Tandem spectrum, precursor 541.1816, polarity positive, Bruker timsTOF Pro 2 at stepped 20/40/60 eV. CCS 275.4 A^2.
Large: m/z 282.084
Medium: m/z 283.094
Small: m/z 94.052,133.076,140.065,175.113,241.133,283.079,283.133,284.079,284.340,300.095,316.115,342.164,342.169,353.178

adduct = [2M+Na]+
neutral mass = 259.0957
formula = C13H13N3O3
groups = carbamate; benzene ring
name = 5-methyl-4-[3-(4-methylphenyl)-1,2,4-oxadiazol-5-yl]-1,3-oxazolidin-2-one
smiles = Cc1ccc(-c2noc(C3NC(=O)OC3C)n2)cc1
